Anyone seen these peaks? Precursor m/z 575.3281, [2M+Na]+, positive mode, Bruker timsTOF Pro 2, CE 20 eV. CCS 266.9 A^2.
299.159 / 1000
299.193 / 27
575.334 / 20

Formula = C13H20N6O
Precursor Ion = C26H40N12NaO2+
